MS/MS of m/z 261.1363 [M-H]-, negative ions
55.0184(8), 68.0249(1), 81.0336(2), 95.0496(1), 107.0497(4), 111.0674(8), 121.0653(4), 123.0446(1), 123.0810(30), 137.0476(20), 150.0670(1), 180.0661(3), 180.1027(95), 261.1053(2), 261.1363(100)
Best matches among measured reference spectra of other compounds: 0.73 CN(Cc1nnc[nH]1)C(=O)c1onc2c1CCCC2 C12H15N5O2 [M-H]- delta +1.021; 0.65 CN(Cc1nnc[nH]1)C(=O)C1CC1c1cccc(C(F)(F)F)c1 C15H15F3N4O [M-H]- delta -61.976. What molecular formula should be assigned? C13H18N4O2. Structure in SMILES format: c1(CN(C)C(=O)c2cc(C(C)C)oc2C)ncn[nH]1. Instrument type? Orbitrap ID-X. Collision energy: stepped or merged NCE 20/30/60.
